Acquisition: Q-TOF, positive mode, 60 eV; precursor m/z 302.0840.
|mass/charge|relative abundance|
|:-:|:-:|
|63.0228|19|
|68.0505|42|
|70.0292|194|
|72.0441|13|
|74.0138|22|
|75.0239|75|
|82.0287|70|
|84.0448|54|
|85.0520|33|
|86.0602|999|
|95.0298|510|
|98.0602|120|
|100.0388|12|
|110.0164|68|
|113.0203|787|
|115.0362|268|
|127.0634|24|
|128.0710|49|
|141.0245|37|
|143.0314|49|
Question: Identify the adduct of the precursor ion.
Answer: [M+H]+
Question: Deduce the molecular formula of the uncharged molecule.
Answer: C13H13F2NO5
Question: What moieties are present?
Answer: carboxylic acid, amide, benzene ring, morpholine, aryl fluoride
Question: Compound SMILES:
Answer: c1(OCC(=O)N2CCOC(C(=O)O)C2)ccc(F)cc1F
